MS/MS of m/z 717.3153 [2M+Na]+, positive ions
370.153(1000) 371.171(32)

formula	C21H21N3O2
instrument	Bruker timsTOF Pro 2
collision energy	20 eV
ccs	259.6
